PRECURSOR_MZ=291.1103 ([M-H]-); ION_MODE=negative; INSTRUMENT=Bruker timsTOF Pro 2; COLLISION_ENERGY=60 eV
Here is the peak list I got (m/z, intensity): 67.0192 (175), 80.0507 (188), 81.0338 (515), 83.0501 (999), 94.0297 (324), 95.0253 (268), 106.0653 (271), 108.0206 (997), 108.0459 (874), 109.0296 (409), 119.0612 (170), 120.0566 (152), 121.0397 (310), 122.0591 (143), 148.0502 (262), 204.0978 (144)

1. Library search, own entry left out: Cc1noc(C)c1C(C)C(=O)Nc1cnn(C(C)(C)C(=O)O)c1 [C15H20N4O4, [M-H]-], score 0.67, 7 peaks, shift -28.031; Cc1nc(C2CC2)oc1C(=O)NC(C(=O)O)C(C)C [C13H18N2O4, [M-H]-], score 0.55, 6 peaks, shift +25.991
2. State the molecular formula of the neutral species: C13H16N4O4
3. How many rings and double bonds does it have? 8
4. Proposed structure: o1nc(C)c(C(C)C(=O)Nc2cnn(CC(=O)O)c2)c1C
